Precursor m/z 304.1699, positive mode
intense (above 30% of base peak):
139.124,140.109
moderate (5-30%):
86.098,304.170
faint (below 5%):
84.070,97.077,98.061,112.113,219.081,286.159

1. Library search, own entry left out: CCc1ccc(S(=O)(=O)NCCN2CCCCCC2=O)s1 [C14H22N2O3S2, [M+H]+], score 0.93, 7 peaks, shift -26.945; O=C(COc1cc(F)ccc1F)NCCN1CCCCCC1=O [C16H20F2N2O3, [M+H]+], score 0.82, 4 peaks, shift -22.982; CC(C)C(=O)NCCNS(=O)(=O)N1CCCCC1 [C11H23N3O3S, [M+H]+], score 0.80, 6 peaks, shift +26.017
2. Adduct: [M+H]+
3. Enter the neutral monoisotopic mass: 303.1617
4. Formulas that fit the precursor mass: C8H20F3N7O2 (-1.4 ppm), C13H25N3O3S (+3.2 ppm), C11H22FN7S (-5.0 ppm), C15H26ClNO3 (+8.3 ppm); 19 CHNOPSFCl formulas within 10 ppm
5. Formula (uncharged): C13H25N3O3S
6. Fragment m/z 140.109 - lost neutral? C5H12N2O2S
7. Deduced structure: O=C1CCCCCN1CCNS(=O)(=O)N1CCCCC1
8. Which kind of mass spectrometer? Bruker timsTOF Pro 2
9. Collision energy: stepped 20/40/60 eV
10. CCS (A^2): 164.8
